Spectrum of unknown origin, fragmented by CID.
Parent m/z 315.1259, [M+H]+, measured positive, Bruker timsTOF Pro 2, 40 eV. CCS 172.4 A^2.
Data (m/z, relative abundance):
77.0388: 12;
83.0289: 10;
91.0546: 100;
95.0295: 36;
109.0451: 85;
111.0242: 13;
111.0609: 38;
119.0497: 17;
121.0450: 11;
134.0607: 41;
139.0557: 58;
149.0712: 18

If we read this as [M+H]+, the neutral should be 315.1259 - 1.0073 = 314.1186 Da.
Mass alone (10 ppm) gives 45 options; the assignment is C16H15FN4O2, error +2.3 ppm, RDBE 11.
Product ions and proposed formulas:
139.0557 C8H8FO+, loss of C8H8N4O
121.0450 C8H6F+, loss of C8H10N4O2
119.0497 C8H7O+, loss of C8H9FN4O
111.0609 C7H8F+, loss of C9H8N4O2
111.0242 C6H4FO+, loss of C10H12N4O
109.0451 C7H6F+, loss of C9H10N4O2; fluorobenzyl
95.0295 C6H4F+, loss of C10H12N4O2
91.0546 C7H7+, loss of C9H9FN4O2
77.0388 C6H5+, loss of C10H11FN4O2; phenyl
The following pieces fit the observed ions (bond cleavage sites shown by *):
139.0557 *CCOc1ccccc1F
119.0497 *CCOc1ccccc1*
111.0242 *Oc1ccccc1F
95.0295 *c1ccccc1F
Identified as COc1cccc(-c2nnn(CCOc3ccccc3F)n2)c1 (molecular formula C16H15FN4O2).
